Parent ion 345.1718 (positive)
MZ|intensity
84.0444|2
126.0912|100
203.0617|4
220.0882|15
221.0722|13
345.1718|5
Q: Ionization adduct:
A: [M+H]+
Q: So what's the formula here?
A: C18H21FN4O2
Q: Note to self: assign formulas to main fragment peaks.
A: 220.0882 C11H11FN3O+; 203.0617 C11H8FN2O+; 126.0912 C7H12NO+
Q: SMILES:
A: CC(C)N1CC(NC(=O)c2cc(-c3ccc(F)cc3)n(C)n2)CC1=O
Q: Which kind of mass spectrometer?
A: Orbitrap ID-X
Q: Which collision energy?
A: 20% (normalized)
